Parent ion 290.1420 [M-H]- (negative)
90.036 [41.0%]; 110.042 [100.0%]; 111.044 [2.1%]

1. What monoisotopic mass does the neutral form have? 291.1495
2. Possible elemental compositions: C14H18FN5O (-0.9 ppm), C9H18F5N5 (+3.6 ppm), C11H19F2N5O2 (-4.8 ppm), C9H21N7O2S (+5.3 ppm), C13H23ClFN3O (-7.2 ppm); 17 CHNOPSFCl formulas within 10 ppm
3. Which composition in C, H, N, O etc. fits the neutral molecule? C14H18FN5O
4. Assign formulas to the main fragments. 110.042 C6H5FN-
5. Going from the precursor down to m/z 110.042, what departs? C8H12N4O
6. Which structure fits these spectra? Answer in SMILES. CC(C)c1nnc(CNC(=O)Nc2ccccc2F)n1C
7. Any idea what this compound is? 1-(2-fluorophenyl)-3-{[4-methyl-5-(propan-2-yl)-4H-1,2,4-triazol-3-yl]methyl}urea
8. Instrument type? Bruker timsTOF Pro 2
9. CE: 60 eV
10. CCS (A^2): 173.1
